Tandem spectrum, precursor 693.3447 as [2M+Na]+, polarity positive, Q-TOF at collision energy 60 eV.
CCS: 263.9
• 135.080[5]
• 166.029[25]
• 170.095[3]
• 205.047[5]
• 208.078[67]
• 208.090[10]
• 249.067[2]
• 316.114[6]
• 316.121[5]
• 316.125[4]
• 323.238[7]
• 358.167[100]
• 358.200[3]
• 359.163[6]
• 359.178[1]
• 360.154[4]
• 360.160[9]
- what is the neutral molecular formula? C16H25N5OS
- What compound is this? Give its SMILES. c1(OC)c(C)cnc(CSc2nnc(N(C)C)n2C(C)C)c1C
